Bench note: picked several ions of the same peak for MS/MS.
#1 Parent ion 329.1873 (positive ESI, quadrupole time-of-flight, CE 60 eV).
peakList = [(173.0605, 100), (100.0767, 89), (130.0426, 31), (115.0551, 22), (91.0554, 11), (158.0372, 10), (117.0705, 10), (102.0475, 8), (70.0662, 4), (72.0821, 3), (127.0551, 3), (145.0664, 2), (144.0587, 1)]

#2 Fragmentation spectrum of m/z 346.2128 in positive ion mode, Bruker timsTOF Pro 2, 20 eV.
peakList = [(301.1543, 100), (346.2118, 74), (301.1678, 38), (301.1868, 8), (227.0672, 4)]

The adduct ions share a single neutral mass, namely 328.1800 from 329.1873 as [M+H]+, 328.1790 from 346.2128 as [M+NH4]+.
- What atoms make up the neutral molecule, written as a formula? C19H24N2O3
- Assign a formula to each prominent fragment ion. from the [M+NH4]+ precursor, 301.1543 C17H21N2O3+
- In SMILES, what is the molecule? CCc1ccc2occ(C(=O)N3CC(CN4CCOCC4)C3)c2c1
